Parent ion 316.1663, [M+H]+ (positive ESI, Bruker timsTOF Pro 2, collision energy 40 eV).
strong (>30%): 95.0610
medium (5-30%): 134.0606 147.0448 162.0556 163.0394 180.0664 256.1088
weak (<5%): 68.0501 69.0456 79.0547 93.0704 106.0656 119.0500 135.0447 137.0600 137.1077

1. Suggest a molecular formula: C17H21N3O3
2. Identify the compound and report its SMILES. CC(C)n1cc(C(C)NC(=O)c2cc(C)cc(C(=O)O)c2)cn1
3. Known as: 3-methyl-5-({1-[1-(propan-2-yl)-1H-pyrazol-4-yl]ethyl}carbamoyl)benzoic acid
